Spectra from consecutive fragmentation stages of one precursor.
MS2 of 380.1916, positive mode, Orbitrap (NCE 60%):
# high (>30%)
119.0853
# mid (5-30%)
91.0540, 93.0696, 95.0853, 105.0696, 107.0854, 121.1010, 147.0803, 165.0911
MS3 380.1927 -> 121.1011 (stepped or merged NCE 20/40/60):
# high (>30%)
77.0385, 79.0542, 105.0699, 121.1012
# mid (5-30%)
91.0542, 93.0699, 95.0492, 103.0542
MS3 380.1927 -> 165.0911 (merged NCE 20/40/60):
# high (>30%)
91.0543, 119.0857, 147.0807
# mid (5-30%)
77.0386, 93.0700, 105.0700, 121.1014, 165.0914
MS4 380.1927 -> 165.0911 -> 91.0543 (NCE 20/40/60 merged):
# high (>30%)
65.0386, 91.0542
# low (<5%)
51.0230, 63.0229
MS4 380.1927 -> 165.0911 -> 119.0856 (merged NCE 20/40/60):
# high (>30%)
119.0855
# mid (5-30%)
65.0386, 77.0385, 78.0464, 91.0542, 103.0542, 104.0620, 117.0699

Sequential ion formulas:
C16H30NO9+ -(C7H17NO9)-> C9H13+
C16H30NO9+ -(C6H17NO7)-> C10H13O2+ -(C3H6O2)-> C7H7+
C16H30NO9+ -(C6H17NO7)-> C10H13O2+ -(CH2O2)-> C9H11+
1. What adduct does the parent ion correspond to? [M+NH4]+
2. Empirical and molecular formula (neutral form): C16H26O9
3. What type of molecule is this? Lipids and lipid-like molecules > Prenol lipids > Terpene glycosides
4. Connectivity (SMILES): CC1=C(COC2OC(CO)C(O)C(O)C2O)C(C(CO)C(=O)O)CC1
